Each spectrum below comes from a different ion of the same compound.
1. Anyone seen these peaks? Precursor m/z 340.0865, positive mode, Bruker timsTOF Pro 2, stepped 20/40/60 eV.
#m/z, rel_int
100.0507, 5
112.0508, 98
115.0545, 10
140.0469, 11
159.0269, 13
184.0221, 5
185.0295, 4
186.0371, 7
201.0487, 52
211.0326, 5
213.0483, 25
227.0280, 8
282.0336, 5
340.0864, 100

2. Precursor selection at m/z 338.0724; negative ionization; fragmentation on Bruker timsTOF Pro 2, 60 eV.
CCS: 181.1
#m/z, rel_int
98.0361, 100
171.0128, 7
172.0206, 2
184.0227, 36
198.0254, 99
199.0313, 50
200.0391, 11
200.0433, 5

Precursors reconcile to 339.0792 from 340.0865 as [M+H]+; 339.0797 from 338.0724 as [M-H]-.
Q: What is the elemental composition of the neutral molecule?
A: C16H13N5O2S
Q: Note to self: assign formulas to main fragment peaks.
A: from the [M+H]+ precursor, 227.0280 C12H7N2OS+, 213.0483 C12H9N2S+, 201.0487 C11H9N2S+, 140.0469 C5H6N3O2+, 112.0508 C4H6N3O+
Q: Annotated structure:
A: c1nn(CC(=O)Nc2nc3c(ccc4ccccc43)s2)c(=O)n1C
